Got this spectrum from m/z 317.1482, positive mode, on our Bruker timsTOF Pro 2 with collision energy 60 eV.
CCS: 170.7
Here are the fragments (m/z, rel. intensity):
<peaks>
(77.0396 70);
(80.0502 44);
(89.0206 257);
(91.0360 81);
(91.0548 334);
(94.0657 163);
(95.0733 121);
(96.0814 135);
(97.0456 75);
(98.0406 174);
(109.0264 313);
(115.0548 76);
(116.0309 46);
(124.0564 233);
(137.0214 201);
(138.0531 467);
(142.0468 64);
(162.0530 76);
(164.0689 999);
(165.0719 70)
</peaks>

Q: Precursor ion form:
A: [M+H]+
Q: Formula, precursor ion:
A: C15H20F3N2O2+
Q: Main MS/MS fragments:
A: 164.0689 C7H9F3N+; 138.0531 C5H7F3N+; 137.0214 C5H4F3O+; 109.0264 C4H4F3+; 89.0206 C4H3F2+
Q: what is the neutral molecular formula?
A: C15H19F3N2O2
Q: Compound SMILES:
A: Cc1cccc(OCCN2CC(C(N)=O)C(C(F)(F)F)C2)c1
